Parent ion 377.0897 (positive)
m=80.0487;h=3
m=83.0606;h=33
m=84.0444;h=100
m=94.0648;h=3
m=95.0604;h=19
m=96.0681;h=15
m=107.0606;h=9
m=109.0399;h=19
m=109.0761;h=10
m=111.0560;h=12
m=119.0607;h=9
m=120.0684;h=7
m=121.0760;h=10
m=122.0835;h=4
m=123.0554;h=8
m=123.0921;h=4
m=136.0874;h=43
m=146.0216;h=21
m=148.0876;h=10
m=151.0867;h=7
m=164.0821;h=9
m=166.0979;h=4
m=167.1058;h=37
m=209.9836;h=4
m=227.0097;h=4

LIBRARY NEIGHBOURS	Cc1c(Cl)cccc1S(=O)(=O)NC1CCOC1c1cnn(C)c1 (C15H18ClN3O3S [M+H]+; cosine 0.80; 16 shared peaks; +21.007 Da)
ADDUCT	[M+H]+
FORMULA	C14H15F3N4O3S
SMILES	Cn1cc(C2OCCC2NS(=O)(=O)c2ccc(C(F)(F)F)nc2)cn1
INSTRUMENT	Bruker timsTOF Pro 2
COLLISION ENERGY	40 eV
CCS	183.1
